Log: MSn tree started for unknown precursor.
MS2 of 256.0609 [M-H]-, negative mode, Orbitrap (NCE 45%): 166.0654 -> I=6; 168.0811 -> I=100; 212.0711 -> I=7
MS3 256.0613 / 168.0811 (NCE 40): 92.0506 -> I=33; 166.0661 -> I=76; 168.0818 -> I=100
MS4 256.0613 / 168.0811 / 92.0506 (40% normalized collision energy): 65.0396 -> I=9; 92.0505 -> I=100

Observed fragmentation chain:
C14H10NO4-, minus C2O4 gives C12H10N-, minus C6H4 gives C6H6N-
Determine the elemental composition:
C14H11NO4
Structure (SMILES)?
O=C(O)c1ccc(Nc2ccc(C(=O)O)cc2)cc1
Exam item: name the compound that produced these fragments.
4,4'-Iminodibenzoic acid
